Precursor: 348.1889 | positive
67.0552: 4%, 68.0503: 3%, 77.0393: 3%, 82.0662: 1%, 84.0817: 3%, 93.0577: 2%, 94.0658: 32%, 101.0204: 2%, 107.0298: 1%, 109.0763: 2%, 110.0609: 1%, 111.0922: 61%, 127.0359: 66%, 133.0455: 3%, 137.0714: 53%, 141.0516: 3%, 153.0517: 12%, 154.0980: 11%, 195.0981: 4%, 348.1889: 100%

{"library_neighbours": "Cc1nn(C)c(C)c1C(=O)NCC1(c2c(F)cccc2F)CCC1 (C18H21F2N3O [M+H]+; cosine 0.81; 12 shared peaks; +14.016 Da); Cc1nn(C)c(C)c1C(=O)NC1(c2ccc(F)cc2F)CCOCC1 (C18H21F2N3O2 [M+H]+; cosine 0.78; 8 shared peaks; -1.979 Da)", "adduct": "[M+H]+", "formula": "C19H23F2N3O", "fragments": "154.0980 C7H12N3O+; 153.0517 C9H7F2+; 137.0714 C7H9N2O+; 127.0359 C7H5F2+; 111.0922 C6H11N2+", "smiles": "C1CCC(CNC(=O)N2CCC(C#N)CC2)(c2c(F)cccc2F)C1", "instrument": "Bruker timsTOF Pro 2", "collision_energy": "stepped 20/40/60 eV", "ccs": "180.2"}
